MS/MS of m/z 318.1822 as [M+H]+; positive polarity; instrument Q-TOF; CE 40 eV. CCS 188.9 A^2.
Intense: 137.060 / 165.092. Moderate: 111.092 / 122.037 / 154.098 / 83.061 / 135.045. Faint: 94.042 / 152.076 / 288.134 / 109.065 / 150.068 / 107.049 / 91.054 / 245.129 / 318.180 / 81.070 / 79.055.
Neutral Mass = 317.1739
Formula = C17H23N3O3
Rdbe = 8
Smiles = CCOc1cc(CNC(=O)c2cc(CC)nn2C)ccc1OC
